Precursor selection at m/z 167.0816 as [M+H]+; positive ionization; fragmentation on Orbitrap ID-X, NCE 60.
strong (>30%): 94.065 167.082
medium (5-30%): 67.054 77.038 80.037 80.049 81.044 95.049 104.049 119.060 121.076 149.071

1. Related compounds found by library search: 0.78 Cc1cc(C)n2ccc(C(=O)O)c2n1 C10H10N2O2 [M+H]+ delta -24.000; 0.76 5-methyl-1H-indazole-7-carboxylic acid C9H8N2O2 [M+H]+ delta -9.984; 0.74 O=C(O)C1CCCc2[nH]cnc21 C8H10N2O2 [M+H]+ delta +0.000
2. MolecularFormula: C8H10N2O2
3. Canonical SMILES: O=C(O)c1ncn2c1CCCC2
4. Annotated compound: 5H,6H,7H,8H-imidazo[1,5-a]pyridine-1-carboxylic acid
